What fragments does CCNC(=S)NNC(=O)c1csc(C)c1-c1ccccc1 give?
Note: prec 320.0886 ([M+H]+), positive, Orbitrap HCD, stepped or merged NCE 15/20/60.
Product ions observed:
44.9794 21 [CHS+] | 128.0622 3 | 129.0699 36 | 141.0700 2 | 142.0778 6 | 147.0264 4 | 171.0266 3 [C11H7S+] | 172.0344 4 [C11H8S+] | 173.0421 52 [C11H9S+] | 175.0578 17 [C11H11S+] | 201.0368 100 [C12H9OS+] | 216.0482 2 [C12H10NOS+] | 233.0744 91 [C12H13N2OS+] | 275.0309 13 [C13H11N2OS2+] | 320.0888 3 [C15H18N3OS2+]
